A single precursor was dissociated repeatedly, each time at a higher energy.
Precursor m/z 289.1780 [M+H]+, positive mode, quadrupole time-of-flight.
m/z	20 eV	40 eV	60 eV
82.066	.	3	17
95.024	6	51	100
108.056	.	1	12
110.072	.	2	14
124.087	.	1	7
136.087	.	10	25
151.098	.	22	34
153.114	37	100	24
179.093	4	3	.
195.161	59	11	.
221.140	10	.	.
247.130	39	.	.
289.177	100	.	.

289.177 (C14H21N6O+) rules the low-energy spectrum, and 95.024 (C4H3N2O+) rules the high-energy one.
Can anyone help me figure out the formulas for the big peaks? 247.130 C11H15N6O+; 221.140 C11H17N4O+; 195.161 C10H19N4+; 153.114 C7H13N4+; 151.098 C7H11N4+; 136.087 C7H10N3+; 110.072 C5H8N3+; 108.056 C5H6N3+
Based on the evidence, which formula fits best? C14H20N6O
Resolved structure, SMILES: CC(C)n1cnnc1C1CCN(C(=O)c2cn[nH]c2)CC1
